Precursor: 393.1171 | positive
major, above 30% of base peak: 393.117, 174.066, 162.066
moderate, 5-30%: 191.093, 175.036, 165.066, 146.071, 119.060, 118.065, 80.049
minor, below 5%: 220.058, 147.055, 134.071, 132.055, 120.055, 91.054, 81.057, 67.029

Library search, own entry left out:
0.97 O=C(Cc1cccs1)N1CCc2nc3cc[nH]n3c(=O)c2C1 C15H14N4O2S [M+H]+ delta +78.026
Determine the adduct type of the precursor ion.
[M+H]+
Identify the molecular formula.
C18H15F3N4O3
Ion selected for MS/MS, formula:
C18H16F3N4O3+
Major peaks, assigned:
174.066 C9H8N3O+, 162.066 C8H8N3O+, 146.071 C8H8N3+
Which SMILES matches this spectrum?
O=C(Cc1ccc(OC(F)(F)F)cc1)N1CCc2nc3cc[nH]n3c(=O)c2C1
MS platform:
Orbitrap ID-X
Collision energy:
merged NCE 20/30/60
